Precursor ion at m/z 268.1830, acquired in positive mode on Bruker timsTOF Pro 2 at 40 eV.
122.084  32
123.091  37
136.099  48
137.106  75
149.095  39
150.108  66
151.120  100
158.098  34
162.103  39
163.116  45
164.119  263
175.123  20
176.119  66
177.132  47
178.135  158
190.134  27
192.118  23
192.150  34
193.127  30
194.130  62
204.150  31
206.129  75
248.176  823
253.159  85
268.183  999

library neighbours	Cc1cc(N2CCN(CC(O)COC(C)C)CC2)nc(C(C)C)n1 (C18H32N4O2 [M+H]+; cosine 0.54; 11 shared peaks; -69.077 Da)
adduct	[M+H]+
formula	C14H22FN3O
neutral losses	CH3 (a methyl radical) to 253.159; FH (hydrogen fluoride) to 248.176
name	4-(2,6-diethylpyrimidin-4-yl)-2-(2-fluoroethyl)morpholine
smiles	CCc1cc(N2CCOC(CCF)C2)nc(CC)n1
